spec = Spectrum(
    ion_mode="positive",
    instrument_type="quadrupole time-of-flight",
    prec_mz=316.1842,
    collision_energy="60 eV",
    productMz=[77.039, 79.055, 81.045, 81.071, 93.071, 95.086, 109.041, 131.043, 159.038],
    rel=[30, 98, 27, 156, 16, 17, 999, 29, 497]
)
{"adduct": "[M+H]+", "formula": "C15H23F2N3O2", "fragments": "159.038 C6H5F2N2O+; 81.071 C6H9+; 79.055 C6H7+", "smiles": "Cc1cc(C(=O)NC(C(C)C)C2(CO)CCC2)nn1C(F)F", "name": "1-(difluoromethyl)-N-{1-[1-(hydroxymethyl)cyclobutyl]-2-methylpropyl}-5-methyl-1H-pyrazole-3-carboxamide"}
